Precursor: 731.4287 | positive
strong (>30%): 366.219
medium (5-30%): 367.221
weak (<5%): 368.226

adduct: [2M+H]+
formula: C22H27N3O2
precursor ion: C44H55N6O4+
instrument: Bruker timsTOF Pro 2
collision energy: 20 eV
ccs: 260.3
